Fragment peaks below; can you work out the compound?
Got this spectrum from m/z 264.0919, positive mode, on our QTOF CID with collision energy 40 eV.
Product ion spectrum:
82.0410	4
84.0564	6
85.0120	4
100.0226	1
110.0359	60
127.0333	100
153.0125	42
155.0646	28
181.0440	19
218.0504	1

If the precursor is [M+H]+, then M = 264.0919 - 1.0073 = 263.0846 Da.
Candidate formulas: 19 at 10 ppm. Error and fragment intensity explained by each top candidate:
C11H13N5OS +2.1 ppm, 100%
C8H14FN5O2S -2.3 ppm, 100%
C9H18N3O2PS -4.2 ppm, 100%
Coverage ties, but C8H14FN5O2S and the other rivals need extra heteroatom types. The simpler C11H13N5OS is right (+2.1 ppm; RDBE 8).
The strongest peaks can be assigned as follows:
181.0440 C8H9N2OS+, loss of C3H5N3
155.0646 C7H11N2S+, loss of C4H3N3O
153.0125 C6H5N2OS+, loss of C5H9N3
127.0333 C5H7N2S+, loss of C6H7N3O
110.0359 C4H4N3O+, loss of C7H10N2S
84.0564 C3H6N3+, loss of C8H8N2OS
82.0410 C3H4N3+, loss of C8H10N2OS
Explained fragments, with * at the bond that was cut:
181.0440 *C(=O)Nc1nc(C2CCC2)cs1
155.0646 *Nc1nc(C2CCC2)cs1
110.0359 *C(=O)Nc1cc[nH]n1
84.0564 *Nc1cc[nH]n1
The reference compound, O=C(Nc1cc[nH]n1)Nc1nc(C2CCC2)cs1, has the formula C11H13N5OS.
